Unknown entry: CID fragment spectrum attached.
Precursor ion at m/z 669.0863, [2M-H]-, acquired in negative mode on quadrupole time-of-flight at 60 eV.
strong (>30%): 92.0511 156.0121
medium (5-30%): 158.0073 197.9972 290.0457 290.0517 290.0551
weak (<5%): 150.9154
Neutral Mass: 335.0464
Precursor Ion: C30H25N2O12S2-
Fragments: 156.0121 C6H6NO2S-, 92.0511 C6H6N-
Formula: C15H13NO6S
Groups: carboxylic acid; aniline nitrogen; sulfonamide; benzene ring
Smiles: O=C(O)c1cc(S(=O)(=O)Nc2ccccc2)cc2c1OCCO2
